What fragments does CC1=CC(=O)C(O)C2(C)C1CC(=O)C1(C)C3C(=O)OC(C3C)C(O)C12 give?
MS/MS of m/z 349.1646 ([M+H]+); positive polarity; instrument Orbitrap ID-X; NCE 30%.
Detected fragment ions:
123.045 ... 360 / 239.144 ... 719 / 257.155 ... 506 / 267.139 ... 421 / 285.151 ... 894 / 303.162 ... 826 / 313.146 ... 827 / 331.156 ... 1000
